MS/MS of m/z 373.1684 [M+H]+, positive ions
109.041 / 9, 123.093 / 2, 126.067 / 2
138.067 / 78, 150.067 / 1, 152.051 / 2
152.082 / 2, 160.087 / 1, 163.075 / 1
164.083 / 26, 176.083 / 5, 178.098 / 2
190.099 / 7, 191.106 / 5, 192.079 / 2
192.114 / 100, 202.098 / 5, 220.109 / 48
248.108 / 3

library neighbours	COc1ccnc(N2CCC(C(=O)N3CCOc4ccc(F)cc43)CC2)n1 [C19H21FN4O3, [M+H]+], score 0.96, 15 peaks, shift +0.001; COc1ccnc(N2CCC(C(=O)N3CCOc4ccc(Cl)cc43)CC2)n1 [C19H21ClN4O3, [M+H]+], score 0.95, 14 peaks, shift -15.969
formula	C19H21FN4O3
rdbe	11
smiles	COc1ccnc(N2CCC(C(=O)N3CCOc4cccc(F)c43)CC2)n1
name	5-fluoro-4-[1-(4-methoxypyrimidin-2-yl)piperidine-4-carbonyl]-3,4-dihydro-2H-1,4-benzoxazine
instrument	Bruker timsTOF Pro 2
collision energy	40 eV
ccs	186.9
